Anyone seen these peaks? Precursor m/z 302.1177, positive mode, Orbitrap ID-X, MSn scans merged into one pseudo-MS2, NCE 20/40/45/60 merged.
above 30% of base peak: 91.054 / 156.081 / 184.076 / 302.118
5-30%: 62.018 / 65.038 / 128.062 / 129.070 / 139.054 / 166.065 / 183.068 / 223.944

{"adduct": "[M+H]+", "formula": "C20H15NO2", "fragments": "184.076 C12H10NO+, 166.065 C12H8N+, 156.081 C11H10N+, 139.054 C11H7+, 91.054 C7H7+", "groups": "amide, benzene ring, furan", "smiles": "O=C(Cc1ccccc1)Nc1ccc2c(c1)oc1ccccc12"}
